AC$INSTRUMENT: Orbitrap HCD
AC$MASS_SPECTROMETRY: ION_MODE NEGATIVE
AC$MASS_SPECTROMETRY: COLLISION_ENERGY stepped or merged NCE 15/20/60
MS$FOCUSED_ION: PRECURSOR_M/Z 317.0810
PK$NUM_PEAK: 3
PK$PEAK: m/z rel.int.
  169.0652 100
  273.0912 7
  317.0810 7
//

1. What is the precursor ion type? [M-H]-
2. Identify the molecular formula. C20H14O4
3. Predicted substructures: carboxylic acid; ketone; phenol; benzene ring
4. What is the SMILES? O=C(O)c1ccccc1C(=O)c1ccc(O)c(-c2ccccc2)c1
5. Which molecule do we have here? Fendizoic acid
